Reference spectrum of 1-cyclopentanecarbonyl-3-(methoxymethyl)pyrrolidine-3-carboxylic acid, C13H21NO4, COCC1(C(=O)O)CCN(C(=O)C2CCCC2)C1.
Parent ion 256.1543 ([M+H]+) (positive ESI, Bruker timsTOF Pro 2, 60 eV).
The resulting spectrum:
69.070 100
110.060 75
83.049 58
82.065 53
80.050 28
67.042 19
92.049 14
93.057 10
99.044 8
81.034 8
84.080 8
85.065 4
67.055 4
68.050 3
98.061 3
65.039 3
CCS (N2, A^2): 157.2
